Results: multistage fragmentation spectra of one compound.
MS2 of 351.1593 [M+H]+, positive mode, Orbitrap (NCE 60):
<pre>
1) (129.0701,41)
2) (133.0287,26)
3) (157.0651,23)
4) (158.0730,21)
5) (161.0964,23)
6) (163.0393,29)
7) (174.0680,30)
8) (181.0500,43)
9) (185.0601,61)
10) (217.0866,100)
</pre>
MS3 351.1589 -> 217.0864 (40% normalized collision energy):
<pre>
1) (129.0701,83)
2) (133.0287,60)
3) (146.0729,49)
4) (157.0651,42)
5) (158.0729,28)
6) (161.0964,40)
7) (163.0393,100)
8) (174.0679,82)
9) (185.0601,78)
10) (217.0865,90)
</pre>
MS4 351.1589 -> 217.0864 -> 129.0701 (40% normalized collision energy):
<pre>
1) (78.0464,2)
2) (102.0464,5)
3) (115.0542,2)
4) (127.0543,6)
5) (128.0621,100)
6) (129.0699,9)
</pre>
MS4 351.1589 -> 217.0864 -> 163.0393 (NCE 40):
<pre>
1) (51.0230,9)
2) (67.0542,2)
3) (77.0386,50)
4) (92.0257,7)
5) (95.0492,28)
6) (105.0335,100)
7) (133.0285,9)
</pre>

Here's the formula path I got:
C22H23O4+ -(C9H10O)-> C13H13O3+ -(C3H4O3)-> C10H9+
C22H23O4+ -(C9H10O)-> C13H13O3+ -(C4H6)-> C9H7O3+
1. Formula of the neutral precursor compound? C22H22O4
2. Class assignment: 1-benzopyrans
3. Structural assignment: COc1ccc(C=CC(=O)c2ccc(OC)c3c2OC(C)(C)C=C3)cc1
4. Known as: Millepachine
